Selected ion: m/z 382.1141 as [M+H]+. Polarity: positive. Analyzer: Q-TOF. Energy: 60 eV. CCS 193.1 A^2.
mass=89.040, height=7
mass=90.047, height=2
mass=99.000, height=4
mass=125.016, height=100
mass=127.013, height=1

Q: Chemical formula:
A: C18H18ClF2N3O2
Q: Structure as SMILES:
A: C(NC(=O)CN(C)Cc1ccccc1Cl)C(=O)Nc1ccc(F)c(F)c1
